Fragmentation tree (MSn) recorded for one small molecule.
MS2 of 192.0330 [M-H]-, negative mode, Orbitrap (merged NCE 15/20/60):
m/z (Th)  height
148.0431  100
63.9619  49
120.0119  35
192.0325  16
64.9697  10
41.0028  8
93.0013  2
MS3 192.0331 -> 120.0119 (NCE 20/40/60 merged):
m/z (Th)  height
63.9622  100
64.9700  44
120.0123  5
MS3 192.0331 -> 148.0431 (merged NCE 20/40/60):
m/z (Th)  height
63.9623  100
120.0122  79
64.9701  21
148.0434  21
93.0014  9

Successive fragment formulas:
C6H10NO4S- -(C3H4O2)-> C3H6NO2S-
C6H10NO4S- -(CO2)-> C5H10NO2S-
Which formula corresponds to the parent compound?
C6H11NO4S
Connectivity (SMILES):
CCS(=O)(=O)N1CC(C(=O)O)C1
